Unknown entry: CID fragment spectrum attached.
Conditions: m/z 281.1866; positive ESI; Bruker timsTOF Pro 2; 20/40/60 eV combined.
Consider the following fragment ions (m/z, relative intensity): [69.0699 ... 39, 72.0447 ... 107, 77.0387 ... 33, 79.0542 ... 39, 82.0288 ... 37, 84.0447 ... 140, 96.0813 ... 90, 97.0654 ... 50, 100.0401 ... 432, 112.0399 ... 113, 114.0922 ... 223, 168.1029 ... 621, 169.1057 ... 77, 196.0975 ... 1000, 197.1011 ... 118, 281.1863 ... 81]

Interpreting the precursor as [M+H]+ gives M = 281.1866 - 1.0073, i.e. 280.1793 Da.
10 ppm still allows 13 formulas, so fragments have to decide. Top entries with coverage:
C8H24N8OS -0.2 ppm, 73%
C15H24N2O3 +2.3 ppm, 94%
C10H25ClN6O +5.3 ppm, 67%
C9H25N6O2P +5.9 ppm, 67%
C8H21FN8O2 +7.8 ppm, 87%
Since C15H24N2O3 explains more fragment intensity than any rival, it was chosen (+2.3 ppm, RDBE 5).
Sub-formulas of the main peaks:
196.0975 C10H14NO3+, loss of C5H11N
168.1029 C9H14NO2+, loss of C6H11NO
114.0922 C6H12NO+, loss of C9H13NO2
100.0401 C4H6NO2+, loss of C11H19NO
84.0447 C4H6NO+, loss of C11H19NO2
ID: O=C(CCC(=O)N1CC(O)(C2CC2)C1)NC1CCCC1  FORMULA: C15H24N2O3
